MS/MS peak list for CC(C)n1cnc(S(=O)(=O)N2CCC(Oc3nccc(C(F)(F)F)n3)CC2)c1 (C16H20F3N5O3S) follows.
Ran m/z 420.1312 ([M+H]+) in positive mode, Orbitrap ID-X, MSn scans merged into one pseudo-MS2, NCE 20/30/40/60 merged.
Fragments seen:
420.1309(44) C16H21F3N5O3S+
256.1114(1000) C11H18N3O2S+
202.0645(375) C7H12N3O2S+
191.0484(646)
160.0174(120) C4H6N3O2S+
149.0014(373)
131.0854(60)
91.0541(68)
82.0650(53) C5H8N+
70.0650(109) C4H8N+
67.0541(92) C5H7+
43.0542(56) C3H7+
